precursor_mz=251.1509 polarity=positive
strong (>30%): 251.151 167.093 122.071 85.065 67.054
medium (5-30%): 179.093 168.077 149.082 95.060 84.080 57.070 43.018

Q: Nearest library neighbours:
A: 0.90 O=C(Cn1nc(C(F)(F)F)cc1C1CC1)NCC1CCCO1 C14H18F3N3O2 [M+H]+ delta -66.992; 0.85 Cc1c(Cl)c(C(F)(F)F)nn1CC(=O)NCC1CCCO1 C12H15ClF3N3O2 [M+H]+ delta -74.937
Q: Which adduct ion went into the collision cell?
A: [M+H]+
Q: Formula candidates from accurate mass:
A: C9H19FN4O3 (-2.0 ppm), C12H18N4O2 (+2.6 ppm), C10H23N2O3P (-4.0 ppm), C12H26OS2 (+4.5 ppm); 5 CHNOPSFCl formulas within 5 ppm
Q: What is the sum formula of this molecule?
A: C12H18N4O2
Q: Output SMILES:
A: CNc1nc(C)cc(C(=O)NCC2CCCO2)n1
Q: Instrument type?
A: Orbitrap ID-X
Q: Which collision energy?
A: NCE 30
